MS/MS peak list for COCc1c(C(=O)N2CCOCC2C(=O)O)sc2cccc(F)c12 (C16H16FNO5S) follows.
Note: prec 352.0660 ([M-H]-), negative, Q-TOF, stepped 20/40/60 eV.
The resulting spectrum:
-----
mz[352.0653]=7
mz[308.0751]=3
mz[276.0496]=5
mz[239.0183]=9
mz[195.0286]=100
mz[189.0177]=3
mz[177.0179]=7
mz[165.0180]=22
-----
